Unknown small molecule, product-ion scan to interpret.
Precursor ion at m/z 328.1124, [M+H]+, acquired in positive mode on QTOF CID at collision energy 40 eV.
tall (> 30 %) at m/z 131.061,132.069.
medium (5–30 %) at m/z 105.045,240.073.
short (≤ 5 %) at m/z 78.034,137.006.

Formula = C17H17N3O2S
Smiles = c1ccn2cc(CSc3ccc(C(=O)N(C)OC)cc3)nc2c1
